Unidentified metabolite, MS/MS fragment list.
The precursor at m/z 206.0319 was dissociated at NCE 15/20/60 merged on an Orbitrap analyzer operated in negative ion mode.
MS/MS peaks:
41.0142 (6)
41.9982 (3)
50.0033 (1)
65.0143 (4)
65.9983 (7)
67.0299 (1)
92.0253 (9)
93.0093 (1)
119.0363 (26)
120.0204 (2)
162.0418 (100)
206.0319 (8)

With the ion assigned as [M-H]-, the free molecule has mass 206.0319 + 1.0073 = 207.0392.
Got 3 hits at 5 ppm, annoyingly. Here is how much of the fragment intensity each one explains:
C7H5N5O3 -0.3 ppm, 100%
C5H7F2N5S +0.7 ppm, 29%
C7H13NO2S2 +2.0 ppm, 69%
Only C7H5N5O3 explains m/z 119.0363, assigning it to C5H3N4-; C7H13NO2S2 does not.
best_formula=C7H5N5O3 ppm_error=-0.3 rdbe=8
Assign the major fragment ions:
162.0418 C6H4N5O-, loss of carbon dioxide (CO2)
119.0363 C5H3N4-, loss of C2HNO3
41.9982 CNO-, loss of C6H4N4O2; cyanate
Best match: pterin-6-carboxylic acid (C7H5N5O3), SMILES Nc1nc(=O)c2nc(C(=O)O)cnc2[nH]1
Anyone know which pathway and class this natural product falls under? Alkaloids / Pseudoalkaloids / pteridine alkaloids
